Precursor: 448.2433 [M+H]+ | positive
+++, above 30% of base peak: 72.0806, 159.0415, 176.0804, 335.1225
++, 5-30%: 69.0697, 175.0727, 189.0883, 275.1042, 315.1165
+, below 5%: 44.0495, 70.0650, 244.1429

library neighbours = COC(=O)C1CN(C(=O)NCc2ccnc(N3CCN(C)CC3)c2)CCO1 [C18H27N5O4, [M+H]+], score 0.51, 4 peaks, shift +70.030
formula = C22H28F3N7
smiles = CC(C1CC1)n1cnc2c(NCc3cccc(C(F)(F)F)c3)nc(NCCN(C)C)nc21
instrument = Orbitrap ID-X
collision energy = NCE 60%
